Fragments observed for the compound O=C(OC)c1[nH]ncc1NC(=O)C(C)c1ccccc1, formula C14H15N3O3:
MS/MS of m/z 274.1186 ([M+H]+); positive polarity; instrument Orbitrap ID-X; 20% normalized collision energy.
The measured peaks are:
# Large
105.0696 [C8H9+]; 142.0609 [C5H8N3O2+]
# Medium
110.0347 [C4H4N3O+]; 128.0452 [C4H6N3O2+]; 242.0924 [C13H12N3O2+]
